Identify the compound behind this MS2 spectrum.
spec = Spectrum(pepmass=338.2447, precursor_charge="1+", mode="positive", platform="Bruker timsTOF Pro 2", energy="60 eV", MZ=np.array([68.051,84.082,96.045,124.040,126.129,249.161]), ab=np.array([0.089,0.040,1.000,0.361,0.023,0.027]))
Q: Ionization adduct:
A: [M+H]+
Q: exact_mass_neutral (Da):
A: 337.2365
Q: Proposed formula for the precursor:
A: C18H32N3O3+
Q: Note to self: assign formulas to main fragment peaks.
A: 124.040 C6H6NO2+; 96.045 C5H6NO+; 68.051 C4H6N+
Q: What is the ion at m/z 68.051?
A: C4H6N+
Q: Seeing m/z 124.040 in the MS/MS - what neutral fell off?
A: C12H26N2O
Q: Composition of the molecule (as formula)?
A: C18H31N3O3
Q: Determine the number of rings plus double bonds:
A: 5
Q: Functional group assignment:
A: amide, alcohol, tertiary amine, piperazine
Q: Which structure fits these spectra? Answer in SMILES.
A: CCC1CN(C(=O)c2oc(C)nc2C)C(CC)CN1CC(C)(C)O
